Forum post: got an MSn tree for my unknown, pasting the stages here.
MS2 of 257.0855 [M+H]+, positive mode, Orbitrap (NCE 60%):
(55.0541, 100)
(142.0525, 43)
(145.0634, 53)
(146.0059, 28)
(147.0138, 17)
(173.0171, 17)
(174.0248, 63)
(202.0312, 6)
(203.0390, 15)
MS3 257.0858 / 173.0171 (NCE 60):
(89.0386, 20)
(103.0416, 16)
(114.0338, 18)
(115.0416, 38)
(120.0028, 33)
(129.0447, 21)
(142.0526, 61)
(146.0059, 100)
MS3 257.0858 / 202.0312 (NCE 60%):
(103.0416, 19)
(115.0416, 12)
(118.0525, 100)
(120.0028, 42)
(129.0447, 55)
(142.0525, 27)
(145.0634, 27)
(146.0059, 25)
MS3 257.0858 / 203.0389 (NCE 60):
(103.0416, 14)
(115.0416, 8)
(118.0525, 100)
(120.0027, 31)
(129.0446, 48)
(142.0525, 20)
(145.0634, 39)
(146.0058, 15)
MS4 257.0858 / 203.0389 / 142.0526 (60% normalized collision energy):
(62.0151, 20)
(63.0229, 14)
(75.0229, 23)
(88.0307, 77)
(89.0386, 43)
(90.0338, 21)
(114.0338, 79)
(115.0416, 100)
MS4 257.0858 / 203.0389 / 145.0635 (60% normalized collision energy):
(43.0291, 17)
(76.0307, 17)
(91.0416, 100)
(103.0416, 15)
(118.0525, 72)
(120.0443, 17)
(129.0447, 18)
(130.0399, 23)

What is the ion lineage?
C13H13N4S+, minus C4H7 gives C9H6N4S+
C13H13N4S+, minus C4H6 gives C9H7N4S+
formula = C13H12N4S
class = Indoles and derivatives / Indoles
name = Rbin-1
smiles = c1ccc2[nH]c3nc(SCC(=C)C)nnc3c2c1
